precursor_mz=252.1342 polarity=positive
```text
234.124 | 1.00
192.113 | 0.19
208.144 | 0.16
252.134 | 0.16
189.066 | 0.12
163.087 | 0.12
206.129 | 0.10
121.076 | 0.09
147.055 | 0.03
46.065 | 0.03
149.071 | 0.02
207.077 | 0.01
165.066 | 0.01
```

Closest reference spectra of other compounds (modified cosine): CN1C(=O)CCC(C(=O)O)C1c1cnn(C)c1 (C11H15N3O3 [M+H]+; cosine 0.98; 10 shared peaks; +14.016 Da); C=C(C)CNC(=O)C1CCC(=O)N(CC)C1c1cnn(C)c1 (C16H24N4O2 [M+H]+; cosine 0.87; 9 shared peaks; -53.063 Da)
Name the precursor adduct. [M+H]+
Which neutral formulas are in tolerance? C12H17N3O3 (-0.3 ppm), C10H19F2N3S (+0.6 ppm), C7H18ClN7O (+3.1 ppm); 4 CHNOPSFCl formulas within 5 ppm
Neutral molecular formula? C12H17N3O3
Formula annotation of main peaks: 234.124 C12H16N3O2+, 208.144 C11H18N3O+, 206.129 C11H16N3O+, 192.113 C10H14N3O+, 189.066 C10H9N2O2+, 163.087 C9H11N2O+, 121.076 C7H9N2+
Give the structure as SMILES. CCN1C(=O)CCC(C(=O)O)C1c1cnn(C)c1
Identify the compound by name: 1-ethyl-2-(1-methyl-1H-pyrazol-4-yl)-6-oxopiperidine-3-carboxylic acid
Instrument: Orbitrap ID-X
Which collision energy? NCE 20
